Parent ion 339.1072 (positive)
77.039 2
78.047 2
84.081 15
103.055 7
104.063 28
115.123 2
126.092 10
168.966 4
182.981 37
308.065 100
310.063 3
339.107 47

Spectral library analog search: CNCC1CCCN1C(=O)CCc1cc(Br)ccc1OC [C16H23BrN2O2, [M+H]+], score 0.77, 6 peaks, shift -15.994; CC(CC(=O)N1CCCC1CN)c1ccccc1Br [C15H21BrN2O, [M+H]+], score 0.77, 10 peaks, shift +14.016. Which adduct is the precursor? [M+H]+. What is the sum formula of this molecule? C16H23BrN2O. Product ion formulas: 308.065 C15H19BrNO+, 182.981 C8H8Br+, 168.966 C7H6Br+, 126.092 C7H12NO+, 104.063 C8H8+, 103.055 C8H7+, 84.081 C5H10N+. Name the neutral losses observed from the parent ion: CH5N (methylamine) to 308.065. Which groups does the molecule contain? amide, secondary amine, benzene ring, pyrrolidine, aryl bromide. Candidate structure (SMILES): N(C)CC1CCCN1C(=O)CC(C)c1ccccc1Br. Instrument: Bruker timsTOF Pro 2. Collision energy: 20/40/60 eV combined. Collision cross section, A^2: 164.8.
